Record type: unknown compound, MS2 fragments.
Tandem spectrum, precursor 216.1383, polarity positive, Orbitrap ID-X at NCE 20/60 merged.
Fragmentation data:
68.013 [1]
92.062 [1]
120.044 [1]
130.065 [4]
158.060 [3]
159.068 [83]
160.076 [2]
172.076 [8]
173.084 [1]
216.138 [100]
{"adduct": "[M+H]+", "neutral_mass": "215.1310", "precursor_ion": "C14H18NO+", "fragments": "172.076 C11H10NO+, 159.068 C10H9NO+, 130.065 C9H8N+", "formula": "C14H17NO", "rdbe": "7", "class": "Quinolines and derivatives", "groups": "benzene ring, pyridine", "smiles": "CCCCCc1cc(=O)c2ccccc2[nH]1", "name": "2-Pentyl-1H-quinolin-4-one"}
